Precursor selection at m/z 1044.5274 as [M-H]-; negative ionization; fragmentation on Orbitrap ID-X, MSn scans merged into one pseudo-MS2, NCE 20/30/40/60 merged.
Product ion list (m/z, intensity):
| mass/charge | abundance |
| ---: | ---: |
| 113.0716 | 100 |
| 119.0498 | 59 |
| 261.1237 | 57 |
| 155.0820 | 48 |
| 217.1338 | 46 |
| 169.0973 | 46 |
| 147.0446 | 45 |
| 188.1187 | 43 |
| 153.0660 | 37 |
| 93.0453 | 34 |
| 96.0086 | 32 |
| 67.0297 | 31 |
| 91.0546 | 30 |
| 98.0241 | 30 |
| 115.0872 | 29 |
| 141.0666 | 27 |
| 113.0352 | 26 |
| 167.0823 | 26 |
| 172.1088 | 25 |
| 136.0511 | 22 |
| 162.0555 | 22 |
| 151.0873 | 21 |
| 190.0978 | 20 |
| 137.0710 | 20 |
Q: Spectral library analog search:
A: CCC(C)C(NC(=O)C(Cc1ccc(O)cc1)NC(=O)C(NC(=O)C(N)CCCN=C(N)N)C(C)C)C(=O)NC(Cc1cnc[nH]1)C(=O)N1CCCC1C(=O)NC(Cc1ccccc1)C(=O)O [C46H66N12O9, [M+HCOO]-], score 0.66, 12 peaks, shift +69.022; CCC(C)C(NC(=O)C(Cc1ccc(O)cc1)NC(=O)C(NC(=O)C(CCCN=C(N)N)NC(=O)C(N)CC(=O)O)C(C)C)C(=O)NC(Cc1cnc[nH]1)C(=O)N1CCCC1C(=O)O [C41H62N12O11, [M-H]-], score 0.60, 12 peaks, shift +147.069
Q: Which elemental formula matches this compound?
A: C50H71N13O12
Q: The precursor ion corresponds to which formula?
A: C50H70N13O12-
Q: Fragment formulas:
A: 261.1237 C14H17N2O3-, 217.1338 C13H17N2O-, 147.0446 C9H7O2-, 119.0498 C8H7O-, 98.0241 C4H4NO2-, 96.0086 C4H2NO2-, 91.0546 C7H7-, 67.0297 C3H3N2-
Q: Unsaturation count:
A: 22
Q: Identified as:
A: Angiotensin ii
Q: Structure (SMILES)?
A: CCC(C)C(NC(=O)C(Cc1ccc(O)cc1)NC(=O)C(NC(=O)C(CCCN=C(N)N)NC(=O)C(N)CC(=O)O)C(C)C)C(=O)NC(Cc1cnc[nH]1)C(=O)N1CCCC1C(=O)NC(Cc1ccccc1)C(=O)O
